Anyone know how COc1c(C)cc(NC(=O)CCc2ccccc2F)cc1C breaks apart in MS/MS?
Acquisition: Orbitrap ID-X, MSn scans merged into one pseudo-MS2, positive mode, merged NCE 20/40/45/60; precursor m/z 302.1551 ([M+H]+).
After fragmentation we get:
{302.155, 1.00}; {152.107, 0.89}; {137.083, 0.43}; {135.080, 0.15}; {122.060, 0.42}; {121.088, 0.13}
{120.081, 0.44}; {108.081, 0.13}; {106.065, 0.15}; {103.054, 0.29}; {94.065, 0.21}; {77.038, 0.17}
